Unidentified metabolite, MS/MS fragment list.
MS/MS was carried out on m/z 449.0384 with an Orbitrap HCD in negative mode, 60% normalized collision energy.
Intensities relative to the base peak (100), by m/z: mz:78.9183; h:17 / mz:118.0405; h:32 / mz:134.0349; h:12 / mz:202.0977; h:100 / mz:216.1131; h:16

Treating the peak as [M+Cl]- leaves a neutral of 449.0384 - 34.9694 = 414.0690 Da.
The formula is C19H19BrN4O2 (-0.3 ppm, RDBE 12).
Fragments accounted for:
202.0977 C11H12N3O-, loss of C8H7BrClNO
118.0405 C6H4N3-, loss of C13H15BrClNO2
78.9183 Br-, loss of C19H19ClN4O2; bromide
For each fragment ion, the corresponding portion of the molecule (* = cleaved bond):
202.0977 *n1c(=O)n(C2CCCC2)c2ncccc21
What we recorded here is N-(4-BROMOPHENYL)-2-{3-CYCLOPENTYL-2-OXO-1H,2H,3H-IMIDAZO[4,5-B]PYRIDIN-1-YL}ACETAMIDE, with formula C19H19BrN4O2 and SMILES O=C(Cn1c(=O)n(C2CCCC2)c2ncccc21)Nc1ccc(Br)cc1.
